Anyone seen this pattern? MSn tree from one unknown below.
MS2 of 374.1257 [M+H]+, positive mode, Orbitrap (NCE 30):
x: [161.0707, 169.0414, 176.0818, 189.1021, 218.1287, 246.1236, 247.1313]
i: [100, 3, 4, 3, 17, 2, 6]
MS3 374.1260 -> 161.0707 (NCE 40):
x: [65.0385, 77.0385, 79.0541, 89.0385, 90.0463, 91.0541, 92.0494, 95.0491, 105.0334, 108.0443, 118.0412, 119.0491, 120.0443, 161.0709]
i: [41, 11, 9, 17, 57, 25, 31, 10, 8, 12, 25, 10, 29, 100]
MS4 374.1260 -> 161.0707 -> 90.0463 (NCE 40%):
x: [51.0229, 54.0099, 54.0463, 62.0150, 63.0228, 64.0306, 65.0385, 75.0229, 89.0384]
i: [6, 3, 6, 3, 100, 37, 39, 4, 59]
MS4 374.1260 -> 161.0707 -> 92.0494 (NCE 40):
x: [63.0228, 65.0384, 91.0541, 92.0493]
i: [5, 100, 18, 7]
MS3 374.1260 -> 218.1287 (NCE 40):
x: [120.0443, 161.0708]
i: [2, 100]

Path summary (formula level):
C19H21ClN3O3+ -(C10H12ClNO2)-> C9H9N2O+
C19H21ClN3O3+ -(C7H5ClO2)-> C12H16N3O+
- Deduce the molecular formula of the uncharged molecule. C19H20ClN3O3
- SMILES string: Cn1nc(CNC(=O)C(C)(C)Oc2ccc(Cl)cc2)cc1-c1ccco1
